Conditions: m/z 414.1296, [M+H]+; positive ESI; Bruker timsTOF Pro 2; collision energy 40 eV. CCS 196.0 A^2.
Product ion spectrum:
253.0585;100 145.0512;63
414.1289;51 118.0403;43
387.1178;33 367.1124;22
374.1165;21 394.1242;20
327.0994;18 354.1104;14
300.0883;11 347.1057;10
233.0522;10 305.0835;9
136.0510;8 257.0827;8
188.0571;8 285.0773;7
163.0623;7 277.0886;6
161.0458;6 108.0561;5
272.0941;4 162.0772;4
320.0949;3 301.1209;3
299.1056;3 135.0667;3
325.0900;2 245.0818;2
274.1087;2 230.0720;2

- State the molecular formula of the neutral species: C19H14F3N7O
- Structure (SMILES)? Cc1cccc(-n2ncc(C(=O)Nc3ccc(-n4nccn4)nc3)c2C(F)(F)F)c1
